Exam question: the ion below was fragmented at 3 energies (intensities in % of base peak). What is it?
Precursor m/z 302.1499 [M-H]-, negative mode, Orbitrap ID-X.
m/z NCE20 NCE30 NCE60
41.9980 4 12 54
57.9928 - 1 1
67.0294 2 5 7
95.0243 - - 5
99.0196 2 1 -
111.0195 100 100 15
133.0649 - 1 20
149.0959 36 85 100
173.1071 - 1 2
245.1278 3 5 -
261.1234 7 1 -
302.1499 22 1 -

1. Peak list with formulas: 111.0195 C4H3N2O2-; 41.9980 CNO-
2. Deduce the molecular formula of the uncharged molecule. C16H21N3O3
3. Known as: 2-(4-tert-butylphenoxy)-N-(4-methyl-1,2,5-oxadiazol-3-yl)propanamide
4. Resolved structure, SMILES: Cc1nonc1NC(=O)C(C)Oc1ccc(C(C)(C)C)cc1
